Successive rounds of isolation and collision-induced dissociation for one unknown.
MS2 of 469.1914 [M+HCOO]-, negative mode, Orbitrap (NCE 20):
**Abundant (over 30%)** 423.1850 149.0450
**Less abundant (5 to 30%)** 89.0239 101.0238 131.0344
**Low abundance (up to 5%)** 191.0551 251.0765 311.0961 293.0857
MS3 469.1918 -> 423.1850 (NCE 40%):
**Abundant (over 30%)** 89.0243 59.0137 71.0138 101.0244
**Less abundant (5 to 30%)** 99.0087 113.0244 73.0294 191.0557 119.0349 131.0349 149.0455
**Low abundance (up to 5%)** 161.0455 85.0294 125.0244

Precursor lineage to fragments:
C19H33O13- -(CH2O2)-> C18H31O11-
Question: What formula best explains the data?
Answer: C18H32O11
Question: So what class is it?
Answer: Fatty Acyls / Fatty acyl glycosides
Question: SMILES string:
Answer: CC(=CCOC1OC(COC2OCC(O)(CO)C2O)C(O)C(O)C1O)C(C)(C)O
